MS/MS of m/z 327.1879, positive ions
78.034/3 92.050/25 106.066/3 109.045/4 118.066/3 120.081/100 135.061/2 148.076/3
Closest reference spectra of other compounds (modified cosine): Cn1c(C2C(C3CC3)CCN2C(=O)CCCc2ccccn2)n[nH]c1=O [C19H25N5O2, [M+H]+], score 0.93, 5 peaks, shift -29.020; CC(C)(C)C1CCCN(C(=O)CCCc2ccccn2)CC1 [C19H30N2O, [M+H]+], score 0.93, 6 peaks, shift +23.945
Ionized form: [M+H]+
Molecular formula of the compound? C20H23FN2O
Sum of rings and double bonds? 10
Write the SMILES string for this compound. O=C(CCCc1ccccn1)N1CCCC1Cc1cccc(F)c1
Instrument: Bruker timsTOF Pro 2
Energy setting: 60 eV
CCS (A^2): 170.2
